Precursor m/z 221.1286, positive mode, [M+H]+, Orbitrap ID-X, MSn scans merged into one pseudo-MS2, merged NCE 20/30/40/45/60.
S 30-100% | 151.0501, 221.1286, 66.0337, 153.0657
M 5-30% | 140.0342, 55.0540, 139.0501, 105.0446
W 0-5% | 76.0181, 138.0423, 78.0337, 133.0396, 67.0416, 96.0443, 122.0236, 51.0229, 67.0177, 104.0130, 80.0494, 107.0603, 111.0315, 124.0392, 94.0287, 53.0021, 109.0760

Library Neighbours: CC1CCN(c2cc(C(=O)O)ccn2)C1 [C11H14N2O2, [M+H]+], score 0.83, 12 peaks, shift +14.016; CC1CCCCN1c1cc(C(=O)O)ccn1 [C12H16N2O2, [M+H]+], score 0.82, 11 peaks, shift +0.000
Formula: C12H16N2O2
Fragments: 153.0657 C7H9N2O2+, 151.0501 C7H7N2O2+, 139.0501 C6H7N2O2+, 66.0337 C4H4N+, 55.0540 C4H7+
Rdbe: 6
Smiles: CCC1CCCN1c1cc(C(=O)O)ccn1
